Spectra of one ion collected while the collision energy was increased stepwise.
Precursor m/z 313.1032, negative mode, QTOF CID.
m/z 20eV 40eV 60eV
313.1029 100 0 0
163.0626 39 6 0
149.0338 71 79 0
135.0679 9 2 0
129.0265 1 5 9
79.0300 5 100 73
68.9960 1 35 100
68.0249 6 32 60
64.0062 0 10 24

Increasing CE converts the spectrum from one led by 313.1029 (C12H12F3N6O-) to one led by 68.9960 (CF3-).
ADDUCT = [M-H]-
FRAGMENTS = 163.0626 C7H7N4O-; 149.0338 C5H4F3N2-; 79.0300 C4H3N2-; 68.9960 CF3-; 68.0249 C2H2N3-; 64.0062 C3N2-
FORMULA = C12H13F3N6O
SMILES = Cn1nc(C(F)(F)F)cc1C(=O)NC1CCCn2ncnc21
NAME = 1-methyl-N-{5H,6H,7H,8H-[1,2,4]triazolo[1,5-a]pyridin-8-yl}-3-(trifluoromethyl)-1H-pyrazole-5-carboxamide
